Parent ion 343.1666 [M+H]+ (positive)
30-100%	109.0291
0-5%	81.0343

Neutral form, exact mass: 342.1580. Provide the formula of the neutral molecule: C19H22N2O4. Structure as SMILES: COc1ccccc1NC(=O)C1CCN(C(=O)c2occc2C)CC1. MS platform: Bruker timsTOF Pro 2. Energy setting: 60 eV.
